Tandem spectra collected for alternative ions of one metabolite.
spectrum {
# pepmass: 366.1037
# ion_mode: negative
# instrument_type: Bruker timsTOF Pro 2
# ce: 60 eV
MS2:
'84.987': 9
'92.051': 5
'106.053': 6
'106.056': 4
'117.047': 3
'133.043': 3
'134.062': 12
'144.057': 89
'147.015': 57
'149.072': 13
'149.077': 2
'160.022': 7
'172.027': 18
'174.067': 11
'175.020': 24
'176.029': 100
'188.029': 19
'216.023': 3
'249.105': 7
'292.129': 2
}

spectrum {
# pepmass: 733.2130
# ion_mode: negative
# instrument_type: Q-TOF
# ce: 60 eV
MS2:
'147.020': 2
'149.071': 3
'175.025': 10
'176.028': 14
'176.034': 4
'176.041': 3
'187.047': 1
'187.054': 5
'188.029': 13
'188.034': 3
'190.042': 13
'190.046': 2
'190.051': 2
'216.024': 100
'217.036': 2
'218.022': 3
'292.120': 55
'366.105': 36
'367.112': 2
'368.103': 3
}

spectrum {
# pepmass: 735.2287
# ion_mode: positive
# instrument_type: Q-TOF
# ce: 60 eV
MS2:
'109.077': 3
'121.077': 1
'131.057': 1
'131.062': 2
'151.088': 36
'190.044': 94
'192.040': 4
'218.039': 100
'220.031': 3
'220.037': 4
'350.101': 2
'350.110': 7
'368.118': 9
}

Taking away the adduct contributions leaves 367.1110 from 366.1037 as [M-H]-; 367.1101 from 733.2130 as [2M-H]-; 367.1107 from 735.2287 as [2M+H]+.
Q: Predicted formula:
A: C18H17N5O2S
Q: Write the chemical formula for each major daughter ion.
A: from the [2M+H]+ precursor, 368.118 C18H18N5O2S+, 218.039 C10H8N3OS+, 190.044 C9H8N3S+, 151.088 C8H11N2O+, 109.077 C6H9N2+
Q: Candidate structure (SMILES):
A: CC(=O)Nc1ccc(NC(=O)CSc2nnc(-c3ccccc3)[nH]2)cc1
Q: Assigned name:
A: N-(4-acetamidophenyl)-2-[(5-phenyl-4H-1,2,4-triazol-3-yl)sulfanyl]acetamide
